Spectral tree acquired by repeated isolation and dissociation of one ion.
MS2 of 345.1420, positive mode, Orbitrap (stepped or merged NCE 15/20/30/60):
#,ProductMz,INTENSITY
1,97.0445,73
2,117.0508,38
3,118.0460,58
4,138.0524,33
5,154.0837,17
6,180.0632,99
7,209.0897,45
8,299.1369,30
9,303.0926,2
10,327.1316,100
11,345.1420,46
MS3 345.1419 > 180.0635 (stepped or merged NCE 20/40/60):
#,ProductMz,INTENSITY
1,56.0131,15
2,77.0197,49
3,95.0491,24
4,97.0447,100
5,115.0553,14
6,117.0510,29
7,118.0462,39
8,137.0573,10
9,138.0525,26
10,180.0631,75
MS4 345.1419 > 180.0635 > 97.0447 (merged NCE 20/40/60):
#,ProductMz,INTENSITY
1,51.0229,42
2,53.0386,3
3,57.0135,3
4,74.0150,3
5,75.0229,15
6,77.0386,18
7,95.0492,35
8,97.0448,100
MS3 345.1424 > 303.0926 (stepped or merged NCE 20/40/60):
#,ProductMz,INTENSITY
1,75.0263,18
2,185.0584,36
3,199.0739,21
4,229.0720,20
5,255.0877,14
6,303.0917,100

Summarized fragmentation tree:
C16H20F3N2O3+ -(C9H11NO2)-> C7H9F3NO+ -(CH3F2NO)-> C6H6F+
C16H20F3N2O3+ -(FH7O)-> C16H13F2N2O2+
1. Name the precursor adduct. [M+H]+
2. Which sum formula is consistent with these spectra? C16H19F3N2O3
3. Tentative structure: O=C(O)C(CNC(=O)N1CCC(C(F)(F)F)CC1)c1ccccc1
